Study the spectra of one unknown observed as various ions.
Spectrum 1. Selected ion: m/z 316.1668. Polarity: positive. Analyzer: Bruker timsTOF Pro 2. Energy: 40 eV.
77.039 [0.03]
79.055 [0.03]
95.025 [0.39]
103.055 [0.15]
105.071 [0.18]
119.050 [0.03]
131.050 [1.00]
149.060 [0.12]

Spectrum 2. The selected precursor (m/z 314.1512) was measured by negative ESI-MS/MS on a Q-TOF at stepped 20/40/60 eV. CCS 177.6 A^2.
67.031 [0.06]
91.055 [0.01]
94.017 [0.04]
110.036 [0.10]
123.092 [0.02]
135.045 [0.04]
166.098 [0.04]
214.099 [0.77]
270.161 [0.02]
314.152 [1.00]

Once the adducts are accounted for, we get 315.1595 from 316.1668 as [M+H]+, 315.1585 from 314.1512 as [M-H]-.
- Formula: C17H21N3O3
- What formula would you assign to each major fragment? from the [M-H]- precursor, 214.099 C12H12N3O-, 166.098 C8H12N3O-, 135.045 C8H7O2-, 110.036 C4H4N3O-, 67.031 C3H3N2-
- Please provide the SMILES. CC(C)(C)n1cc(C(=O)NCCc2ccc(C(=O)O)cc2)cn1
